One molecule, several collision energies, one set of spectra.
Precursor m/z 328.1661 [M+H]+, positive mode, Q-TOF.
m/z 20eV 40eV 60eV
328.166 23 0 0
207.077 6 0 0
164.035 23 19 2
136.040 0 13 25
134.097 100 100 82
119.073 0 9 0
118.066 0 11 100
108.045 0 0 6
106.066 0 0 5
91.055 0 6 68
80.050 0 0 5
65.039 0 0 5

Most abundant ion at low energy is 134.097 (C9H12N+); at high energy it is 118.066 (C8H8N+).
Which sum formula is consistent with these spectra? C18H21N3O3
Deduced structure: Cc1ncc(C(=O)O)cc1C(=O)N(C)Cc1ccccc1N(C)C
